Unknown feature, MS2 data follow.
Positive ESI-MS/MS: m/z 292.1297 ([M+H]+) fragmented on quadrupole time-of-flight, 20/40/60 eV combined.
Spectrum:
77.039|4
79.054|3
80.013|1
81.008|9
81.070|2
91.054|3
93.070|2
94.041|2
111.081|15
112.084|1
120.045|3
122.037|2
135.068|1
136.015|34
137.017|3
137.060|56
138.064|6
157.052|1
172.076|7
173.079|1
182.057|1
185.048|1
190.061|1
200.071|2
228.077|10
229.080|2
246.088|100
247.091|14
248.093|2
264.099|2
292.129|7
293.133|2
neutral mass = 291.1219
precursor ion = C14H18N3O4+
fragments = 246.088 C12H12N3O3+, 228.077 C12H10N3O2+, 137.060 C8H9O2+, 136.015 C5H2N3O2+, 111.081 C7H11O+, 81.008 C3HN2O+, 79.054 C6H7+, 77.039 C6H5+
formula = C14H17N3O4
rdbe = 8
smiles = C(=O)(OCC)c1cc(NC(=O)c2oc(CC)cc2C)[nH]n1
